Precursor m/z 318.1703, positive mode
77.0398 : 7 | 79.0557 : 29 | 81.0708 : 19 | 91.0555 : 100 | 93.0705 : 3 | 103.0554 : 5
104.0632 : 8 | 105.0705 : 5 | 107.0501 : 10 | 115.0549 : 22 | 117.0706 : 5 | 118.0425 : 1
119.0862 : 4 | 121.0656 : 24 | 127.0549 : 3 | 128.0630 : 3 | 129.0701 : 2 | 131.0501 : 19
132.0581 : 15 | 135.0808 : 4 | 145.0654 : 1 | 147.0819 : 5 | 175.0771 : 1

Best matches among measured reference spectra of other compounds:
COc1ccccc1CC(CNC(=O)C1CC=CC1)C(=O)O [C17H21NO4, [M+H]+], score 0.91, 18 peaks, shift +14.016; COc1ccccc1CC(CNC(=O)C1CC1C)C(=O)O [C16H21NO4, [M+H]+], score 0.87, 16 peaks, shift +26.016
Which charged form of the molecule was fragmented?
[M+H]+
Deduce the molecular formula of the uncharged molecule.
C18H23NO4
The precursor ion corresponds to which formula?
C18H24NO4+
Rings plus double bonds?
8
functional_groups:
carboxylic acid; amide; methoxy; benzene ring
Candidate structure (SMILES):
COc1ccccc1CC(CNC(=O)C1CC1C1CC1)C(=O)O
MS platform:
Bruker timsTOF Pro 2
Collision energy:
60 eV
CCS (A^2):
174.5
